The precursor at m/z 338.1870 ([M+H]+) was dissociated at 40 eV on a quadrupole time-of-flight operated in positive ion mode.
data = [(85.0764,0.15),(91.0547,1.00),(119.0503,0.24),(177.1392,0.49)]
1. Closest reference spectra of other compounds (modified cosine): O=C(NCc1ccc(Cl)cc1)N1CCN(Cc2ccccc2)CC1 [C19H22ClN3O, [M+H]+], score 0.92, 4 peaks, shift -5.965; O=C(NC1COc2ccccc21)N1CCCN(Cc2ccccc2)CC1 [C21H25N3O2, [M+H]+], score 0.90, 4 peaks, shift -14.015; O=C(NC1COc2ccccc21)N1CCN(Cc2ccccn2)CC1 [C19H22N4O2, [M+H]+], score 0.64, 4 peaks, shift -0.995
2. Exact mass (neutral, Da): 337.1790
3. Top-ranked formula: C20H23N3O2
4. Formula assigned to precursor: C20H24N3O2+
5. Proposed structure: N(C(=O)N1CCN(Cc2ccccc2)CC1)C1COc2ccccc21
